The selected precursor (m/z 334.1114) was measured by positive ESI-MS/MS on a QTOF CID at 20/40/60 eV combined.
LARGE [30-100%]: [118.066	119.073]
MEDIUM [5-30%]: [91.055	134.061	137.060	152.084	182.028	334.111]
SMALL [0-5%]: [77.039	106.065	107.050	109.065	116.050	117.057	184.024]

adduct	[M+H]+
diagnostic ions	91.055 = benzyl/tropylium
formula	C17H19NO4S
smiles	COc1cc(S(=O)(=O)N2CCc3ccccc32)c(OC)cc1C
